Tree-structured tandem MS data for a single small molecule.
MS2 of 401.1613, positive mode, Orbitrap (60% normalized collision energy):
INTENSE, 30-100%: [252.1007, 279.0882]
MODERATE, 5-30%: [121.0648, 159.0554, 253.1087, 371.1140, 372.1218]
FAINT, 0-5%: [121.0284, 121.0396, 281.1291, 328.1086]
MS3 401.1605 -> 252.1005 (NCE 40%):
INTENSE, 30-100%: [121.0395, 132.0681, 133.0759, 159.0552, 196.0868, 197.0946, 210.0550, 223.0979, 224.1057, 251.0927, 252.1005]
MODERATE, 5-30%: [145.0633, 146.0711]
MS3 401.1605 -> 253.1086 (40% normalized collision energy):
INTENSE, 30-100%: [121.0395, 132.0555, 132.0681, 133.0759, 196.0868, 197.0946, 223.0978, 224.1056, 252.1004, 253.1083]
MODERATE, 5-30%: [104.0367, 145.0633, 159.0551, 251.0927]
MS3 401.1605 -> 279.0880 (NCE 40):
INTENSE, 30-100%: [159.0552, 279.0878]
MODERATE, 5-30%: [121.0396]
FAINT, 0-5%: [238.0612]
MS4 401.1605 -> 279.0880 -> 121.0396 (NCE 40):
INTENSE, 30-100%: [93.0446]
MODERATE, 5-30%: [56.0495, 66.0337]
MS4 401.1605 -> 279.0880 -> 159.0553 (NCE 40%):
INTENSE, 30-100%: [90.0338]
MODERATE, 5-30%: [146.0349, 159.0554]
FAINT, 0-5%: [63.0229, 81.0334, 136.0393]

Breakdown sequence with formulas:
C23H21N4O3+ -(C9H9O2)-> C14H12N4O+
C23H21N4O3+ -(C9H8O2)-> C14H13N4O+
C23H21N4O3+ -(C8H10O)-> C15H11N4O2+
- Which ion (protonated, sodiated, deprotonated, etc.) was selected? [M+H]+
- Give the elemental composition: C23H20N4O3
- Elucidated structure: CCOc1ccccc1C(=O)Nc1ccc(-n2c(C)nc3ncccc3c2=O)cc1
